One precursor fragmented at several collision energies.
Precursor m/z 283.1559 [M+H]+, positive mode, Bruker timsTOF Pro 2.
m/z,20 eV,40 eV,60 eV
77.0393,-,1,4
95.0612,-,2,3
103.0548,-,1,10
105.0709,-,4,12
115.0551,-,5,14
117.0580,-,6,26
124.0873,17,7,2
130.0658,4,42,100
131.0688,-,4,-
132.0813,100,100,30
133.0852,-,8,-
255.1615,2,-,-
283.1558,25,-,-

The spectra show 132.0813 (C9H10N+) as the strongest signal at low energy, with 130.0658 (C9H8N+) taking its place at high energy.
1. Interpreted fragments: 132.0813 C9H10N+, 130.0658 C9H8N+, 124.0873 C6H10N3+, 117.0580 C8H7N+, 115.0551 C9H7+, 105.0709 C8H9+
2. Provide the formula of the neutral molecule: C16H18N4O
3. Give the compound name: 3-{1H,4H,5H,6H,7H-pyrazolo[4,3-c]pyridine-5-carbonyl}-1,2,3,4-tetrahydroisoquinoline
4. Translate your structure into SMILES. O=C(C1Cc2ccccc2CN1)N1CCc2[nH]ncc2C1
